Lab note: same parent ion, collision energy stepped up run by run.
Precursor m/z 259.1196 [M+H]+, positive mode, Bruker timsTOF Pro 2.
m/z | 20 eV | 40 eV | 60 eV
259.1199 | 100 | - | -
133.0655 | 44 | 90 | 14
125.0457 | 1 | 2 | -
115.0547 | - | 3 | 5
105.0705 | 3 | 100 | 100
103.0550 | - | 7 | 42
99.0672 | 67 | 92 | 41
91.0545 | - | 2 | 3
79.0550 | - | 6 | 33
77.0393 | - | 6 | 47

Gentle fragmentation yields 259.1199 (C13H15N4O2+) as the main ion, while stronger fragmentation makes 105.0705 (C8H9+) the main ion.
Exercise: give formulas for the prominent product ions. 133.0655 C9H9O+, 105.0705 C8H9+, 103.0550 C8H7+, 99.0672 C3H7N4+, 79.0550 C6H7+, 77.0393 C6H5+. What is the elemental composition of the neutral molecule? C13H14N4O2. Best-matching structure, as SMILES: Cn1ncnc1NC(=O)C1CCOc2ccccc21.
